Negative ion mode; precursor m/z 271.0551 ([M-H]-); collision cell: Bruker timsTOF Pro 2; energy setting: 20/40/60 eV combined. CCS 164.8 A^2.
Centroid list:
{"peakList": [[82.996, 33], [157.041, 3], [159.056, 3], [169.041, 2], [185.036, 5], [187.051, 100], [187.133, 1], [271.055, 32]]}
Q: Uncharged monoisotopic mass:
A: 272.0619
Q: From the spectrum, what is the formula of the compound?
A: C14H12N2O2S
Q: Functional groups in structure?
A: amide, lactam, benzene ring, thiophene
Q: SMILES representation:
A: O=C1CCc2cc(NC(=O)c3cccs3)ccc2N1
Q: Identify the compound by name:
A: N-(2-oxo-1,2,3,4-tetrahydroquinolin-6-yl)thiophene-2-carboxamide
